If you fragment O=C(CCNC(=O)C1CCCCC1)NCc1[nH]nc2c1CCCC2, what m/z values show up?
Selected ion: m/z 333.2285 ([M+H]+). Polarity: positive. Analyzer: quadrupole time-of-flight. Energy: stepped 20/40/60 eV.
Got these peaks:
83.0856 ... 0.24
107.0607 ... 0.07
111.0807 ... 0.06
135.0920 ... 1.00
152.1186 ... 0.32
182.1180 ... 0.16
206.1291 ... 0.05
333.2292 ... 0.39
CCS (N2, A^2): 184.5
